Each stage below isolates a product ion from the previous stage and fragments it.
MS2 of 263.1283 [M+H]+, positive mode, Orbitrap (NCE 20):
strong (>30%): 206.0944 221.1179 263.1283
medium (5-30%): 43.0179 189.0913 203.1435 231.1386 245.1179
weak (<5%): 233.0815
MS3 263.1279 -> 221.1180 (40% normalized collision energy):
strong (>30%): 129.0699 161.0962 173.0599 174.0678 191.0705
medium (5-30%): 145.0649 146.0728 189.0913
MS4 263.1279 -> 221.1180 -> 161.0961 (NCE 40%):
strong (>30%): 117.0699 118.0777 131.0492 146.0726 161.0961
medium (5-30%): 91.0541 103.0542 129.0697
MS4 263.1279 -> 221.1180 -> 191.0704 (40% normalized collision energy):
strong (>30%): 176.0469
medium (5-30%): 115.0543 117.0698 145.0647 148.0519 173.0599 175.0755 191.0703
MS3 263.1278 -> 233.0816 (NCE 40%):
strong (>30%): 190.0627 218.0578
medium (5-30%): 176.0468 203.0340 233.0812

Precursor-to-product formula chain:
C15H19O4+ -(C2H2O)-> C13H17O3+ -(C2H4O2)-> C11H13O+
C15H19O4+ -(C2H2O)-> C13H17O3+ -(C2H6)-> C11H11O3+
C15H19O4+ -(C2H6)-> C13H13O4+
Formula	C15H18O4
Class	Organoheterocyclic compounds > Benzopyrans > 1-benzopyrans
Smiles	COc1cc(C(C)=O)c(OC)c2c1OC(C)(C)C=C2
